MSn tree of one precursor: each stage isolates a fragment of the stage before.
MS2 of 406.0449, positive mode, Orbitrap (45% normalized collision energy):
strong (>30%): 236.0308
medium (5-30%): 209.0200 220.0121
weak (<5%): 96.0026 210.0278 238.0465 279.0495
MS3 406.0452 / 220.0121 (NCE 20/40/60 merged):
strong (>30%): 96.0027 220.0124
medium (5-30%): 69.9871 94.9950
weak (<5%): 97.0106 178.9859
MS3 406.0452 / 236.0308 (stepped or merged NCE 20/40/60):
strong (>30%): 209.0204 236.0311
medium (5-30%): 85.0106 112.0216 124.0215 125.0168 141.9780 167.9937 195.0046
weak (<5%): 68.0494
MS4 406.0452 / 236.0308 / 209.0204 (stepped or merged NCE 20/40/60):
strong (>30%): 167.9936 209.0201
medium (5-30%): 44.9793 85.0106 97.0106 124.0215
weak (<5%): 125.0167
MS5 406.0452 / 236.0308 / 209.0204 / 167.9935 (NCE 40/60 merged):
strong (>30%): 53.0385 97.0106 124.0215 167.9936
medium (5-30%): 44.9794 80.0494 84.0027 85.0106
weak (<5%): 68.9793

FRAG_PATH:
C18H17ClN3O2S2+, minus C8H9ClNO2 gives C10H8N2S2+
C18H17ClN3O2S2+, minus C8H7ClO2 gives C10H10N3S2+, minus CHN gives C9H9N2S2+, minus C2H3N gives C7H6NS2+
Which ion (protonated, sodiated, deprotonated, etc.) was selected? [M+H]+. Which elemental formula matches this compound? C18H16ClN3O2S2. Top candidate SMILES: Cc1nc(-c2nc3c(s2)CN(C(=O)COc2ccc(Cl)cc2)CC3)cs1. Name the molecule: GNF-Pf-2618.
